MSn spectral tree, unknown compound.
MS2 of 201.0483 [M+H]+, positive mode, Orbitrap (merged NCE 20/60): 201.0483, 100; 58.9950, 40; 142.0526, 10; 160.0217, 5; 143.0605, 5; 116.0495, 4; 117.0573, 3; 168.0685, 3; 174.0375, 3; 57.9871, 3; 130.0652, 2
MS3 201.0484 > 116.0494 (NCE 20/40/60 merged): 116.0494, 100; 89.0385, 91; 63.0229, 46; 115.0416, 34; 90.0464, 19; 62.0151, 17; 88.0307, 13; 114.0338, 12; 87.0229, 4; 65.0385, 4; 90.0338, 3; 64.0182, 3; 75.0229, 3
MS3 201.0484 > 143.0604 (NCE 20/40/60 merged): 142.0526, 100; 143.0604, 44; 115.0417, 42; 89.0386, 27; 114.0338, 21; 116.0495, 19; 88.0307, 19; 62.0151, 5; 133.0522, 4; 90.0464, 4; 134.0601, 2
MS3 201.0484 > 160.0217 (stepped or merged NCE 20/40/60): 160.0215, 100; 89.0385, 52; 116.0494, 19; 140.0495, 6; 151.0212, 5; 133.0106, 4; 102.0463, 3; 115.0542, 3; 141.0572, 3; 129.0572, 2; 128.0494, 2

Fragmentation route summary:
C11H9N2S+ -(C3H3NS)-> C8H6N+
C11H9N2S+ -(C2H2S)-> C9H7N2+
C11H9N2S+ -(C2H3N)-> C9H6NS+
1. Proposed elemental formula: C11H8N2S
2. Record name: Camalexin
3. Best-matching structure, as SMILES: c1ccc2c(-c3nccs3)c[nH]c2c1
4. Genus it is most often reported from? Arabidopsis
